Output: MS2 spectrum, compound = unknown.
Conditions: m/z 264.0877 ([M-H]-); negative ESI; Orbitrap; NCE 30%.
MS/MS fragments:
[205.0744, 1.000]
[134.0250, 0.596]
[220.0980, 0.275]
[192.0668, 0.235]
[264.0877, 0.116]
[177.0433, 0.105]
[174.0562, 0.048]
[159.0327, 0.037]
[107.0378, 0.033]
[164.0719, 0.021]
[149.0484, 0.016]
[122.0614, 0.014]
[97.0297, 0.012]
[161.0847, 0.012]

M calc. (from [M-H]-): 264.0877 + 1.0073 = 265.0950 Da
Within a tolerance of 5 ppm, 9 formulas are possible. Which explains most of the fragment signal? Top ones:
C13H15NO5 -0.2 ppm, 100%
C11H17F2NO2S +0.6 ppm, 72%
C7H16N5O4P +3.7 ppm, 64%
Taking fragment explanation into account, C13H15NO5 ranks highest (-0.2 ppm; RDBE 7).
Which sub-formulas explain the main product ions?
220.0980 C12H14NO3-, loss of carbon dioxide (CO2)
205.0744 C11H11NO3-, loss of C2H3O2
192.0668 C10H10NO3-, loss of C3H4O2
177.0433 C9H7NO3-, loss of C4H7O2
174.0562 C10H8NO2-, loss of C3H6O3
159.0327 C9H5NO2-, loss of C4H9O3
134.0250 C7H4NO2-, loss of C6H10O3
107.0378 C6H5NO-, loss of C7H9O4
The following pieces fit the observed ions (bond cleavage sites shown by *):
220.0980 *c1cc(OC)ccc1NC(=O)C1CCCO1
205.0744 *Oc1ccc(NC(=O)C2CCCO2)c(*)c1
177.0433 *C(=O)Nc1ccc(OC)cc1C(*)=O
134.0250 *Nc1ccc(*)cc1C(=O)O
The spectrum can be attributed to 5-methoxy-2-[(2S)-oxolane-2-amido]benzoic acid, C13H15NO5, COc1ccc(NC(=O)C2CCCO2)c(C(=O)O)c1.
